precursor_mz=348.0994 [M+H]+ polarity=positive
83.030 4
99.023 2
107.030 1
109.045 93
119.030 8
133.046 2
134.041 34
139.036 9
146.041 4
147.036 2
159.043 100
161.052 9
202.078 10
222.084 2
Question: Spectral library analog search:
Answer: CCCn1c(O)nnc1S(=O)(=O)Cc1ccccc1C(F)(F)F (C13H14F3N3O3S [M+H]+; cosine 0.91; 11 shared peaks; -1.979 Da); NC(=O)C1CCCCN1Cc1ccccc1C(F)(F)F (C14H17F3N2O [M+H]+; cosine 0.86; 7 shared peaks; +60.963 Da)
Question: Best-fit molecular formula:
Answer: C14H16F3N3O2S
Question: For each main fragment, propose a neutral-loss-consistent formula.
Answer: 159.043 C8H6F3+
Question: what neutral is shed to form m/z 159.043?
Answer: C6H11N3O2S
Question: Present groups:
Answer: sulfone; benzene ring; trifluoromethyl
Question: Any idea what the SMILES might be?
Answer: C(c1ccccc1C(F)(F)F)S(=O)(=O)c1nnc(C)n1CCC
Question: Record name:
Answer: 3-methyl-4-propyl-5-{[2-(trifluoromethyl)phenyl]methanesulfonyl}-4H-1,2,4-triazole
Question: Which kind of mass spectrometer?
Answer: Bruker timsTOF Pro 2
Question: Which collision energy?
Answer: 60 eV
Question: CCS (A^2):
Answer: 164.7
